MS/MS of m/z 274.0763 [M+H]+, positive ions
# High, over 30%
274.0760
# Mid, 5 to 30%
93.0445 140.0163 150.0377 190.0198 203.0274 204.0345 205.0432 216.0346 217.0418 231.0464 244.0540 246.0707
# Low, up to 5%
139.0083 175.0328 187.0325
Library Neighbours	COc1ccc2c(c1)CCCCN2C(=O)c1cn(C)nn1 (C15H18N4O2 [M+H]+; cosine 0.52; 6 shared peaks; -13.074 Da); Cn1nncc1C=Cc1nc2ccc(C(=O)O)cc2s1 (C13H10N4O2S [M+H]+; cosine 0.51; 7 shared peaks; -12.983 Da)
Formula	C12H11N5OS
Fragments	216.0346 C9H6N5S+, 175.0328 C9H7N2S+, 93.0445 C5H5N2+
Groups	thiophene; pyrimidine
Smiles	c1(C)csc2[nH]c(C=Cc3cnnn3C)nc(=O)c12
Instrument	Bruker timsTOF Pro 2
Collision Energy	20/40/60 eV combined
Ccs	167.1
